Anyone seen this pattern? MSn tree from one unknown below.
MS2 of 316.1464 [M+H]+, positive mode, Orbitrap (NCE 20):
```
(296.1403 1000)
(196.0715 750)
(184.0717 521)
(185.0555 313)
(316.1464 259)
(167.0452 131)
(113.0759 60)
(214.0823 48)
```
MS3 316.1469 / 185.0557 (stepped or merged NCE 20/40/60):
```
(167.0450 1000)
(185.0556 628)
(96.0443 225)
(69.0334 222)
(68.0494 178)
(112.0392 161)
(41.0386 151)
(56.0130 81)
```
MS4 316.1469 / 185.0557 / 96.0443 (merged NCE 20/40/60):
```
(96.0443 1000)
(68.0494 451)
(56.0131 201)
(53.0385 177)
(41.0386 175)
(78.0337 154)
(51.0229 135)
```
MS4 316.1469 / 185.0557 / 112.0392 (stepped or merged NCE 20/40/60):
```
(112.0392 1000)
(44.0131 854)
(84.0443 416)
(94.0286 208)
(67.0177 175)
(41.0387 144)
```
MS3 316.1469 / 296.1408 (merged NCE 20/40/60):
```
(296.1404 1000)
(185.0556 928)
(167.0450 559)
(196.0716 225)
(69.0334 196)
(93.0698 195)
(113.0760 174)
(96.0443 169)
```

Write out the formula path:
C14H20F2N3O3+, minus FH gives C14H19FN3O3+
{"formula": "C14H19F2N3O3", "smiles": "C1C2C(=O)NC(=O)C2CN1C(=O)NCC1CCCCC1(F)F"}
